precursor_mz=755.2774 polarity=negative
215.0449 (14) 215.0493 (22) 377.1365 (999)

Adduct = [2M-H]-
Formula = C17H17F3N6O
Instrument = Bruker timsTOF Pro 2
Collision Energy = 40 eV
Ccs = 265.9
